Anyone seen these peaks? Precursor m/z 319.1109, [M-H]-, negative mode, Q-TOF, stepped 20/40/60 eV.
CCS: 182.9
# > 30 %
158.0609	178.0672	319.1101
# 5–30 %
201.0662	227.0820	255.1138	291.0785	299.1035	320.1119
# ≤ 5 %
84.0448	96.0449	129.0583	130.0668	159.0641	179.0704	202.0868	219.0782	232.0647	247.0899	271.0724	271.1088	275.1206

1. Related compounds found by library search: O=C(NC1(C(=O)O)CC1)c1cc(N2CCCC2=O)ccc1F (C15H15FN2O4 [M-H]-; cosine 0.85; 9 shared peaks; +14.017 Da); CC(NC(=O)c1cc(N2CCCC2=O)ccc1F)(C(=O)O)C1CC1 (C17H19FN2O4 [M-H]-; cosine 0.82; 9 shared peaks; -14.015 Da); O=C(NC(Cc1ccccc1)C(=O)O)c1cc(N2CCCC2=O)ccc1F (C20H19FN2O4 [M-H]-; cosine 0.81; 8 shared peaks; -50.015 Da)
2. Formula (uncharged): C16H17FN2O4
3. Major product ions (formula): 299.1035 C16H15N2O4-, 255.1138 C15H15N2O2-, 227.0820 C13H11N2O2-, 178.0672 C10H9FNO-, 158.0609 C10H8NO-
4. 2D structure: O=C(NC1(C(=O)O)CCC1)c1cc(N2CCCC2=O)ccc1F
